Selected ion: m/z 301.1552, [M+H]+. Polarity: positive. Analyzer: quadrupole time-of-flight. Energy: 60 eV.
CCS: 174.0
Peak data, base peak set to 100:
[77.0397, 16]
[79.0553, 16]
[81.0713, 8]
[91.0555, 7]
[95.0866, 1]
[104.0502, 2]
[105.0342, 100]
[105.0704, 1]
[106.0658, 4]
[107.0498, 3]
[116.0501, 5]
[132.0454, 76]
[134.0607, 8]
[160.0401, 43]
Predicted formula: C17H20N2O3. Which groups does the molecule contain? amide; phenol; benzene ring; indole. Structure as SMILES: O=C(NC1CCOC2(CCC2)C1)c1cc2cc(O)ccc2[nH]1.
